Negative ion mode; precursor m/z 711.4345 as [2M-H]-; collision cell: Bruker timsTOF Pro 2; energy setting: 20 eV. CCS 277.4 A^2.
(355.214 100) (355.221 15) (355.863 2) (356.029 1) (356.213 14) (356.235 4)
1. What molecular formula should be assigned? C20H28N4O2
2. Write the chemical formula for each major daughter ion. 355.214 C20H27N4O2-
3. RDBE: 9
